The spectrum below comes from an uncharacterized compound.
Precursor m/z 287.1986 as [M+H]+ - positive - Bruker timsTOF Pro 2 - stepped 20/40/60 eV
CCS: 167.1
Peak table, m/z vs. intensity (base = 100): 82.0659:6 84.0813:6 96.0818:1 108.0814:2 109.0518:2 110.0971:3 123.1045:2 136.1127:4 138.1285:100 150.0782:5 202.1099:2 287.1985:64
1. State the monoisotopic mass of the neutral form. 286.1906
2. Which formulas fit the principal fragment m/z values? 138.1285 C9H16N+, 84.0813 C5H10N+, 82.0659 C5H8N+
3. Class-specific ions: 84.0813 = tetrahydropyridinium (piperidine type)
4. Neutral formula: C15H22N6
5. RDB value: 8
6. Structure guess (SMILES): C=C(C)CN1CCC(Nc2cc(C)nc3ncnn23)CC1
